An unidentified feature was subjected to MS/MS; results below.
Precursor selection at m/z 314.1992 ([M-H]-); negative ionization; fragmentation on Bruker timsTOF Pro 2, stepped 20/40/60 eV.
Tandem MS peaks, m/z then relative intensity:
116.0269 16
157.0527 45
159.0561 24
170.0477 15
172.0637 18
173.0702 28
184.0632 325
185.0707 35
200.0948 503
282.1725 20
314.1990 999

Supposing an [M-H]- ion, M works out to 314.1992 + 1.0073 = 315.2065 Da.
Candidates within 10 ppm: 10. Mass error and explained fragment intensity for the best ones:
C17H25N5O +1.8 ppm, 100%
C15H30N3O2P -3.4 ppm, 92%
C16H30ClN3O -4.0 ppm, 92%
Formula C17H25N5O matches the most product ion signal (+1.8 ppm, 8 rings plus double bonds).
Reading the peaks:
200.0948 C10H10N5-, loss of C7H14O
184.0632 C9H6N5-, loss of C8H18O
157.0527 C8H5N4-, loss of C9H19NO
Bond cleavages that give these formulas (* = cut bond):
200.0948 *CC(*)N(C)c1ncnc2nc(N)ccc12
184.0632 *C(*)N(C)c1ncnc2nc(N)ccc12
157.0527 *c1ccc2c(N(*)C)ncnc2n1
Record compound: N4-(2,2-diethyl-3-methoxycyclobutyl)-N4-methylpyrido[2,3-d]pyrimidine-4,7-diamine [C17H25N5O] Nc1ccc2c(N(C)C3CC(OC)C3(CC)CC)ncnc2n1
